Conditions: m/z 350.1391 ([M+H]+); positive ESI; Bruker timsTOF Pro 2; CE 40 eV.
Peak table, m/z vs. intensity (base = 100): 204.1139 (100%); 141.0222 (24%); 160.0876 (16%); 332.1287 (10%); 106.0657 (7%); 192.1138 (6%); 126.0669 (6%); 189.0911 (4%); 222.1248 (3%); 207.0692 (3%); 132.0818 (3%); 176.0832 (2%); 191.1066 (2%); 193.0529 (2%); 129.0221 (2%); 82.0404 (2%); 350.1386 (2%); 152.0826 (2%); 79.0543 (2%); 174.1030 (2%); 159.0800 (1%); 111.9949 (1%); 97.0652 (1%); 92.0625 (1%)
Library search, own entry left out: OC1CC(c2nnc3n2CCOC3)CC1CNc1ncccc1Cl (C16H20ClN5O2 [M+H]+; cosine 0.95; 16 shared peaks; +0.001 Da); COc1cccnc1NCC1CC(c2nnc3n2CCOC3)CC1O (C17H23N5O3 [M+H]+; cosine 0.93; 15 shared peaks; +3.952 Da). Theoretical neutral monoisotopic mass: 349.1306. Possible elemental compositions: C15H25Cl2N3O2 (-1.6 ppm), C9H22F2N5O5P (-2.4 ppm), C16H20ClN5O2 (+3.6 ppm), C12H26Cl2FN3O3 (-4.9 ppm); 70 CHNOPSFCl formulas within 10 ppm. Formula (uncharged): C16H20ClN5O2. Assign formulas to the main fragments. 332.1287 C16H19ClN5O+, 204.1139 C11H14N3O+, 192.1138 C10H14N3O+, 160.0876 C9H10N3+, 141.0222 C6H6ClN2+. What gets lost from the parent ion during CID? H2O (water) to 332.1287. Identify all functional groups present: alcohol; pyridine; aryl chloride. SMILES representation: OC1CC(c2nnc3n2CCOC3)CC1CNc1ccc(Cl)cn1.
